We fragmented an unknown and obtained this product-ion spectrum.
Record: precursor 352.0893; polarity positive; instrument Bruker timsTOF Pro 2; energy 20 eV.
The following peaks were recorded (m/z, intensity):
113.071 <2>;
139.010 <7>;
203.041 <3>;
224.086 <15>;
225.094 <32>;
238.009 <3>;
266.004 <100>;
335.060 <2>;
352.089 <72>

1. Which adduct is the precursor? [M+H]+
2. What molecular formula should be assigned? C16H18ClN3O2S
3. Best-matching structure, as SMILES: Cc1nc(COc2ccc(Cl)cc2)sc1C(=O)N1CCC(N)C1
